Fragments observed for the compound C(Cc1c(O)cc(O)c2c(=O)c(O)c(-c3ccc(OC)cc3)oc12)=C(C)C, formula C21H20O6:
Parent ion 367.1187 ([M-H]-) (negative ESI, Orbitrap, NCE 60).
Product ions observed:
133.0290 25 | 163.0031 61 [C8H3O4-] | 175.0030 80 [C9H3O4-] | 188.0110 44 [C10H4O4-] | 253.0495 49 [C15H9O4-] | 269.0445 40 [C15H9O5-] | 281.0445 100 [C16H9O5-] | 297.0390 23 [C16H9O6-]
